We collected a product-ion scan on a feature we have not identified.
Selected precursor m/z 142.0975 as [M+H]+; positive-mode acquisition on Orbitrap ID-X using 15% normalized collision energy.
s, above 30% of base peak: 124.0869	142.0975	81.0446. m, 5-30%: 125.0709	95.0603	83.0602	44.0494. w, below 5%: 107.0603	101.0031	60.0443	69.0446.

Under [M+H]+, neutral M equals 142.0975 - 1.0073 = 141.0902 Da.
No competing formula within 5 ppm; C6H11N3O fits at +0.1 ppm with RDBE 3.
Working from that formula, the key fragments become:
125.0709 C6H9N2O+, loss of ammonia (H3N)
124.0869 C6H10N3+, loss of water (H2O)
95.0603 C5H7N2+, loss of CH5NO
83.0602 C4H7N2+, loss of C2H5NO
81.0446 C4H5N2+, loss of C2H7NO
44.0494 C2H6N+, loss of C4H6N2O
On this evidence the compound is L-histidinol (C6H11N3O), SMILES n1c[nH]c(CC(N)CO)c1.
